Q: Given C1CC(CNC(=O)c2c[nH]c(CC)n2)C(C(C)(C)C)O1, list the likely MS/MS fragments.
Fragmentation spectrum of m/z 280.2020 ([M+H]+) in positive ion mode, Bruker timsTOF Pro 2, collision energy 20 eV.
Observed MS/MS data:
{"peaks": [[123.0559, 50], [140.0826, 11], [140.1440, 4], [152.0827, 100], [280.2026, 41]]}
